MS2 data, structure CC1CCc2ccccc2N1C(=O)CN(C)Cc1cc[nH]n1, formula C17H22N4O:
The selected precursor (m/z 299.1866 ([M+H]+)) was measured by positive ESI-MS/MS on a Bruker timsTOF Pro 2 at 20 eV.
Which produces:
# tall (> 30 %)
124.0876
# medium (5–30 %)
299.1873	148.1127	81.0456
CCS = 172.8
